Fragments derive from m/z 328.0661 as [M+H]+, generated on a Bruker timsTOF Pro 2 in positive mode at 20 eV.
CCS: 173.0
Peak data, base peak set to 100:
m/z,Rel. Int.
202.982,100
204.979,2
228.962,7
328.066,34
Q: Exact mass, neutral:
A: 327.0582
Q: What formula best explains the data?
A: C13H18BrN3O2
Q: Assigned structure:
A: N(C(=O)Nc1cc(=O)n(C)cc1Br)C(C)C1CCC1
